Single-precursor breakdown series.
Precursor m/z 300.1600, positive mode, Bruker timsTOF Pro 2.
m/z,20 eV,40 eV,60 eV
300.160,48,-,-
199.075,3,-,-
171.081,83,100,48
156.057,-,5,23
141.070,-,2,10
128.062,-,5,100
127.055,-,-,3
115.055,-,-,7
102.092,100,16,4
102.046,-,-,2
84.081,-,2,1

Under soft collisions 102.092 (C5H12NO+) leads; under hard collisions 128.062 (C10H8+) leads.
Q: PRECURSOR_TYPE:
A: [M+H]+
Q: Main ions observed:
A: 171.081 C12H11O+, 156.057 C11H8O+, 128.062 C10H8+, 102.092 C5H12NO+
Q: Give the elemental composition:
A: C18H21NO3
Q: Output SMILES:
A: COc1ccc2cccc(CC(=O)N3CCOCC3C)c2c1
